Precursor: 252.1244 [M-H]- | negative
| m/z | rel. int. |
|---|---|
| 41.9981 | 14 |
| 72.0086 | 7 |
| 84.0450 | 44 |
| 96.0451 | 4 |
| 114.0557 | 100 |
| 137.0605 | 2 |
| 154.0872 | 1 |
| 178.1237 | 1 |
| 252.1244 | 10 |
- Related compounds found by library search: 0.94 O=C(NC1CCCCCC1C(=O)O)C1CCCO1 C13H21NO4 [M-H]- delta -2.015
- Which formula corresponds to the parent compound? C13H19NO4
- Notable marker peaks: 41.9981 = cyanate
- 2D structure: O=C(NC1C2CCC(C2)C1C(=O)O)C1CCCO1
- Instrument: Orbitrap ID-X
- Which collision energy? 45% (normalized)
